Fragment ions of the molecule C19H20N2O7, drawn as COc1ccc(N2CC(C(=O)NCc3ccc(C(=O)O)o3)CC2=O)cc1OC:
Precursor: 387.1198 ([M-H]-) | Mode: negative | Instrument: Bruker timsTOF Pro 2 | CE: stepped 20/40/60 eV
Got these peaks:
TALL (>30%)	178.0506, 96.0438
MEDIUM (5-30%)	134.0263, 96.0084, 98.0234
SHORT (<5%)	169.0226, 237.1267
